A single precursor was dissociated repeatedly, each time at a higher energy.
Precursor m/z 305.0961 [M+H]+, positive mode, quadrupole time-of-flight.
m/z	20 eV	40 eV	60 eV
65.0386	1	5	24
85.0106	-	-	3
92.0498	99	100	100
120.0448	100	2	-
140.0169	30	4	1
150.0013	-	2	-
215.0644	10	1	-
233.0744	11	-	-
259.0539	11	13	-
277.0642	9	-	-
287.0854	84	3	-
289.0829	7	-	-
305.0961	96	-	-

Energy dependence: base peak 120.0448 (C7H6NO+) at low CE -> 92.0498 (C6H6N+) at high CE.
1. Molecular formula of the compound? C15H16N2O3S
2. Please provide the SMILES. CCOC(=O)c1sc(NC(=O)c2cccc(C)n2)cc1C
